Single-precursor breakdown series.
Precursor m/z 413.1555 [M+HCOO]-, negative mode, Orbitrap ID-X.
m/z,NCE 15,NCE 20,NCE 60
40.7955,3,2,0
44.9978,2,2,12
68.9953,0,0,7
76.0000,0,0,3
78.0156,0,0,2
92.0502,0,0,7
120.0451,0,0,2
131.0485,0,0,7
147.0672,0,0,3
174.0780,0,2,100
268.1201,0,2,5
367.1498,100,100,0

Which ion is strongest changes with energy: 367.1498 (C16H18F3N6O-) at the low end, 174.0780 (C8H8N5-) at the high end.
Assign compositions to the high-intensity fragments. 367.1498 C16H18F3N6O-; 174.0780 C8H8N5-
MolecularFormula: C16H19F3N6O
Inferred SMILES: Cn1nccc1-c1ccc(N2CCC(C(=O)NCC(F)(F)F)CC2)nn1
